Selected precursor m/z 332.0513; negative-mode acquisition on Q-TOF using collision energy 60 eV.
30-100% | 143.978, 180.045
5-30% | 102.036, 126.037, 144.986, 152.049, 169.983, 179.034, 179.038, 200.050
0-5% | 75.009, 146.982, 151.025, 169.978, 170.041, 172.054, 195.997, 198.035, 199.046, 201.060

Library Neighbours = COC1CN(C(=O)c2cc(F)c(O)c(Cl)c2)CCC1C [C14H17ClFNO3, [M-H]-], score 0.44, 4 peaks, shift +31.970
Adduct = [M-H]-
Candidate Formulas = C11H15ClF3NO5 (-1.5 ppm), C14H14ClF2NO4 (+1.9 ppm), C10H19Cl2FN3O2P (+2.9 ppm), C9H15Cl2F2N5O2 (+4.5 ppm), C17H10F3NO3 (-8.1 ppm); 86 CHNOPSFCl formulas within 10 ppm
Formula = C14H14ClF2NO4
Precursor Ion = C14H13ClF2NO4-
Rdbe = 7
Smiles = COCC1(C(=O)O)CCCN1C(=O)c1ccc(F)c(Cl)c1F
Name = 1-(3-chloro-2,4-difluorobenzoyl)-2-(methoxymethyl)pyrrolidine-2-carboxylic acid
